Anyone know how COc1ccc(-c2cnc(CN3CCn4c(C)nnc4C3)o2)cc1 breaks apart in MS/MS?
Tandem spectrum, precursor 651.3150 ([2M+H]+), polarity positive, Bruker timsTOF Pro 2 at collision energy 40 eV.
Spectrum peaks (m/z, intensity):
188.0714 30
326.1616 100
